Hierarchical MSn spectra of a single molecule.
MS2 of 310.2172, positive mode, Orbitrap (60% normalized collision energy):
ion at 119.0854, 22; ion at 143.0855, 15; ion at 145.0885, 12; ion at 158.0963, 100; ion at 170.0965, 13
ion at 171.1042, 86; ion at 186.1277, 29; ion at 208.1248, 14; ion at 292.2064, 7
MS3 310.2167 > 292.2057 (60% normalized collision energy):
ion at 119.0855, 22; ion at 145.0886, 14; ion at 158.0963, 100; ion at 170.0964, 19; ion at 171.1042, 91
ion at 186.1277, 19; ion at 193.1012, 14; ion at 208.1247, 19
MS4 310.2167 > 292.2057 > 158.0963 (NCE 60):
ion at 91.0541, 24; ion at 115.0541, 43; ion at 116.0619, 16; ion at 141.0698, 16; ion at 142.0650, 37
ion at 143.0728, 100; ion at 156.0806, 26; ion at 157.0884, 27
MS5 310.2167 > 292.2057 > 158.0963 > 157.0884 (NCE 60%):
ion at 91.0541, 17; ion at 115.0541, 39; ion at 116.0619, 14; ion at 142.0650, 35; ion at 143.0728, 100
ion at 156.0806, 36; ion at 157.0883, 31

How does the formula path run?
C21H28NO+ -(H2O)-> C21H26N+ -(C10H14)-> C11H12N+ -(H)-> C11H11N+
adduct	[M+H]+
formula	C21H27NO
smiles	C1CCC(C(O)(c2cc(C)cc(C)c2)c2cc(C)cc(C)c2)N1
